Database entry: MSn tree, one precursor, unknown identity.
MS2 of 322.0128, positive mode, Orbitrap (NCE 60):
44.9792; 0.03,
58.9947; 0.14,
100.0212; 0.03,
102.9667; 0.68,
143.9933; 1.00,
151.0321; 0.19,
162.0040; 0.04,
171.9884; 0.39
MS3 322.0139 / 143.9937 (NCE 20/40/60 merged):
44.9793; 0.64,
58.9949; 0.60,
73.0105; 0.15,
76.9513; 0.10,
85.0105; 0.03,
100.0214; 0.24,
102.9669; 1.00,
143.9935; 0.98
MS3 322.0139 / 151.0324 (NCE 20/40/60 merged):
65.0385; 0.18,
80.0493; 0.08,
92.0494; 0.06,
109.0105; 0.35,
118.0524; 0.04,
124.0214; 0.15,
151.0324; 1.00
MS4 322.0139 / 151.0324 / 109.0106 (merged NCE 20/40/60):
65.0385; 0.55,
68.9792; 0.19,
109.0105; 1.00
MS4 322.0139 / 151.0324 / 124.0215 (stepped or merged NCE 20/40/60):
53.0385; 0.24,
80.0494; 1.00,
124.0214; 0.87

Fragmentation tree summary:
C13H12N3OS3+, minus C8H6N2OS gives C5H6NS2+
C13H12N3OS3+, minus C6H5NOS2 gives C7H7N2S+, minus CH2N2 gives C6H5S+
C13H12N3OS3+, minus C6H5NOS2 gives C7H7N2S+, minus CHN gives C6H6NS+
1. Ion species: [M+H]+
2. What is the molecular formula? C13H11N3OS3
3. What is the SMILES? n1c(C)csc1SCC(=O)Nc1nc2ccccc2s1
4. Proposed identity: N-(1,3-benzothiazol-2-yl)-2-[(4-methyl-1,3-thiazol-2-yl)sulfanyl]acetamide
